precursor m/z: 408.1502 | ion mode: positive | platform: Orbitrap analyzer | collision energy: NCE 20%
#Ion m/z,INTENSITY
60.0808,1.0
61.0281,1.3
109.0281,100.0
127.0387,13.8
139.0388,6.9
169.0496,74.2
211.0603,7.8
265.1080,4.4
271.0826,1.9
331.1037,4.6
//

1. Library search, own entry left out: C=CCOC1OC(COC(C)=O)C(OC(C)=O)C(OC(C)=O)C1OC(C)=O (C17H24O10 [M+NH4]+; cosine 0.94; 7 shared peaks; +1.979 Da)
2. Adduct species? [M+NH4]+
3. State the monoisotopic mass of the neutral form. 390.1162
4. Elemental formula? C16H22O11
5. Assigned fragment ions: 211.0603 C10H11O5+, 169.0496 C8H9O4+, 139.0388 C7H7O3+, 127.0387 C6H7O3+, 109.0281 C6H5O2+
6. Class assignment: Carboxylic acids and derivatives
7. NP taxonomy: Carbohydrates / Saccharides
8. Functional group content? ester
9. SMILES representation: O(C(C)=O)C1C(OC(C)=O)OC(COC(C)=O)C(OC(C)=O)C1OC(C)=O
10. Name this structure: beta-D-Glucose pentaacetate
11. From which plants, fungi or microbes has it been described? Wendlandia tinctoria
